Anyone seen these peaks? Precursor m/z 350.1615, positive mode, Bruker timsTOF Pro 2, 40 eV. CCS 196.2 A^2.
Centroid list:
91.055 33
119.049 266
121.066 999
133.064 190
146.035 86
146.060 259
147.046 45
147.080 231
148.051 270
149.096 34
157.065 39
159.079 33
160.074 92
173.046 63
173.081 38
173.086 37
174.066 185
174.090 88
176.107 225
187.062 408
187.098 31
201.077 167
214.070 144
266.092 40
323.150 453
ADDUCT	[M+H]+
FORMULA	C19H19N5O2
GROUPS	amide; methoxy; benzene ring; pyridine
SMILES	COc1ccc(CN(C(=O)c2ccc(-n3cncn3)nc2)C2CC2)cc1
